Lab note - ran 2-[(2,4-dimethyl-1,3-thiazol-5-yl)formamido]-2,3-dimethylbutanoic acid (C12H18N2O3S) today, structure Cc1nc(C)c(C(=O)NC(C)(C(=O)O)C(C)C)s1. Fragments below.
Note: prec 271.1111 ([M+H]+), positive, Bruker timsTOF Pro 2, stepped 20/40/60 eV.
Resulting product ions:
271.112   1000
225.107   786
114.038   246
140.017   204
157.044   165
86.098   66
113.030   45
112.022   41
73.012   41
70.996   31
